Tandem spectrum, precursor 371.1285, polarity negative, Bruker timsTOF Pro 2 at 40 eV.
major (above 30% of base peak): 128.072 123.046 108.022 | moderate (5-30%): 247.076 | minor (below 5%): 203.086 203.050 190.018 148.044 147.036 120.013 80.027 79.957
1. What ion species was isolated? [M-H]-
2. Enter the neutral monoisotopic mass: 372.1355
3. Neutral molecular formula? C16H24N2O6S
4. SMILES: COc1cccc(OC(C)CNS(=O)(=O)N2CCC(C(=O)O)CC2)c1
5. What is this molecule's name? 1-{[2-(3-methoxyphenoxy)propyl]sulfamoyl}piperidine-4-carboxylic acid
